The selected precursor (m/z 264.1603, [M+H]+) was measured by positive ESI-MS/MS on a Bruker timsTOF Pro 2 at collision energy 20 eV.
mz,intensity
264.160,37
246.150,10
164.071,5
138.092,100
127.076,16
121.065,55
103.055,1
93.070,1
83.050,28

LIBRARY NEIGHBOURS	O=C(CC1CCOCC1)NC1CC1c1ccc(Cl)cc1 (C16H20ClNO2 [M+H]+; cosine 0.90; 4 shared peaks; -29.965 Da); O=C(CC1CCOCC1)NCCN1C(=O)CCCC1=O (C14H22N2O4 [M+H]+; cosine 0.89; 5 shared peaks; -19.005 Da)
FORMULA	C15H21NO3
FRAGMENTS	138.092 C8H12NO+, 121.065 C8H9O+, 83.050 C5H7O+
SMILES	O=C(CC1CCOCC1)NCCc1cccc(O)c1
